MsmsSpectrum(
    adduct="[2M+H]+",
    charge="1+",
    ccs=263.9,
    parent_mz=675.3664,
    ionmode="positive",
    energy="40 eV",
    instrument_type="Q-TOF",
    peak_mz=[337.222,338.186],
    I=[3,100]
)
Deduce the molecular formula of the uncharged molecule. C20H23N3O2. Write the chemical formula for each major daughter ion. 338.186 C20H24N3O2+.
